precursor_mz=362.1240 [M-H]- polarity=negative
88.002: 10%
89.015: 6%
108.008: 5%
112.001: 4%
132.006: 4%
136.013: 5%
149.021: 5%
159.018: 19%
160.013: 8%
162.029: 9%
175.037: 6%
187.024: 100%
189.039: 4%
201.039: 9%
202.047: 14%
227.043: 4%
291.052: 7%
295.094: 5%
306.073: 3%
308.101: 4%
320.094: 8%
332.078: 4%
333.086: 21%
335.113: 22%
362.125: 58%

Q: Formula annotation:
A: C17H16F3N5O
Q: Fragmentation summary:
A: 335.113 C16H14F3N4O-, 333.086 C15H10F3N5O-, 332.078 C15H9F3N5O-, 306.073 C14H9F3N4O-, 201.039 C7H4F3N4-, 189.039 C6H4F3N4-, 187.024 C6H2F3N4-
Q: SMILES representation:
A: CCOc1cccc(C2CC2Nc2ccc3nnc(C(F)(F)F)n3n2)c1
Q: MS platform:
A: Bruker timsTOF Pro 2
Q: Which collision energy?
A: stepped 20/40/60 eV
Q: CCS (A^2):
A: 182.7
